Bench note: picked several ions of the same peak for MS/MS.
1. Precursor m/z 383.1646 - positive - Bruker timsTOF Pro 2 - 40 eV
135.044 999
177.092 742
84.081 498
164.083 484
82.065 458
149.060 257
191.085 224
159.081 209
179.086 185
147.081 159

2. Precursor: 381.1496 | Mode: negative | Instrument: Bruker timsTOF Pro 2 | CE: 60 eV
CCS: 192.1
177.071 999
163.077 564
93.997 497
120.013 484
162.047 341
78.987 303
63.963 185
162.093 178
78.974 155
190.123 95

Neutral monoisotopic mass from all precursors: 382.1573 from 383.1646 as [M+H]+; 382.1569 from 381.1496 as [M-H]-.
Question: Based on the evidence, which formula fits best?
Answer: C18H26N2O5S
Question: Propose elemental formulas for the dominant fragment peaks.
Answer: from the [M+H]+ precursor, 177.092 C11H13O2+; 164.083 C10H12O2+; 135.044 C8H7O2+; 84.081 C5H10N+; 82.065 C5H8N+
Question: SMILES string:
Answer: CC1(C)Cc2cccc(OCC(=O)N3CCC(NS(C)(=O)=O)CC3)c2O1
